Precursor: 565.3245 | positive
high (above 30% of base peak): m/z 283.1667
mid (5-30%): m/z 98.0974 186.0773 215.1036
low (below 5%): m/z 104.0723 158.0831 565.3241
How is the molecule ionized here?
[2M+H]+
Mass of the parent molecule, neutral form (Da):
282.1580
What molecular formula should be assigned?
C14H22N2O4
Give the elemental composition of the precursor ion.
C28H45N4O8+
Which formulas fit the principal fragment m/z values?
283.1667 C14H23N2O4+, 186.0773 C8H12NO4+, 98.0974 C6H12N+
Hydrogen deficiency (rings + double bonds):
5
Substance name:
2-[1-(1-cyclopentyl-5-oxopyrrolidin-3-yl)-N-ethylformamido]acetic acid
Structure, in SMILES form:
CCN(CC(=O)O)C(=O)C1CC(=O)N(C2CCCC2)C1
Instrument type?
Bruker timsTOF Pro 2
Collision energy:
20/40/60 eV combined
Collision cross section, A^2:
228.1
